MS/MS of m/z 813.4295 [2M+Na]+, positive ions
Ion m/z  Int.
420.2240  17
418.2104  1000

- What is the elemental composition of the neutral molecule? C23H29N3O3
- Elemental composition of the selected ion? C46H58N6NaO6+
- Which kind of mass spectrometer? Bruker timsTOF Pro 2
- Energy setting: stepped 20/40/60 eV
- CCS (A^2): 277.0
